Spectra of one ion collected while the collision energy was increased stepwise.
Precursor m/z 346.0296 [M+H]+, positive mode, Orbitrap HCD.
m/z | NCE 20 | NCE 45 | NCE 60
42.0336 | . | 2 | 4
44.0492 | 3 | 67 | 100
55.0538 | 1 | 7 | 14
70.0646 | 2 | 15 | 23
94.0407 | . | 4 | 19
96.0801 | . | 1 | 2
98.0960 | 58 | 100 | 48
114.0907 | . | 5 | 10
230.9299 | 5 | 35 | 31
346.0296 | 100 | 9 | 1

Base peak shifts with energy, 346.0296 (C13H17INO2+) first, then 44.0492 (C2H6N+) at the top of the ramp.
Fragments	230.9299 C7H4IO+, 114.0907 C6H12NO+, 98.0960 C6H12N+, 94.0407 C6H6O+, 70.0646 C4H8N+, 55.0538 C4H7+, 44.0492 C2H6N+
Formula	C13H16INO2
Smiles	CN1CCC(OC(=O)c2ccccc2I)CC1
Name	1-methylpiperidin-4-yl 2-iodobenzoate
